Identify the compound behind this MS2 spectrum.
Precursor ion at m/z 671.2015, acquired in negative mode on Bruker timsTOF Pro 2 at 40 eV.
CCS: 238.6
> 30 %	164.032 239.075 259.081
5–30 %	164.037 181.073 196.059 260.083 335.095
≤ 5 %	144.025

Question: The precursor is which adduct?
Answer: [2M-H]-
Question: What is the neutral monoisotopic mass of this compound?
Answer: 336.1045
Question: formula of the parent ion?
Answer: C24H29F6N8O8-
Question: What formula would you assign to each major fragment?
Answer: 259.081 C10H10F3N4O-; 239.075 C10H9F2N4O-; 181.073 C7H9N4O2-
Question: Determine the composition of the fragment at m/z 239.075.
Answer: C10H9F2N4O-
Question: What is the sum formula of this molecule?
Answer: C12H15F3N4O4
Question: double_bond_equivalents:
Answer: 6
Question: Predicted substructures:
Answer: carboxylic acid, amide, methoxy, trifluoromethyl
Question: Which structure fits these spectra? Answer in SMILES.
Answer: COC(CC(=O)N1Cc2nnc(C)n2CC1C(=O)O)C(F)(F)F
Question: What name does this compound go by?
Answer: 3-methyl-7-(4,4,4-trifluoro-3-methoxybutanoyl)-5H,6H,7H,8H-[1,2,4]triazolo[4,3-a]pyrazine-6-carboxylic acid
